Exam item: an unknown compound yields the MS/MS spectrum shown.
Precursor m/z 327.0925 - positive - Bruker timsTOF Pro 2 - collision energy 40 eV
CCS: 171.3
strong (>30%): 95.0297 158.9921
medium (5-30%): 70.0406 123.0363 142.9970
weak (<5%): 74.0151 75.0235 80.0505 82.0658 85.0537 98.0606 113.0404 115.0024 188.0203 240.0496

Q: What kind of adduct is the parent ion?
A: [M+H]+
Q: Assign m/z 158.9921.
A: C6H4FO2S+
Q: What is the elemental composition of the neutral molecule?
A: C13H15FN4O3S
Q: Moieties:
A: alcohol; sulfonamide; benzene ring; pyrrolidine; aryl fluoride
Q: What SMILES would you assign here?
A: n1ccn(CC2(O)CCN(S(=O)(=O)c3ccc(F)cc3)C2)n1
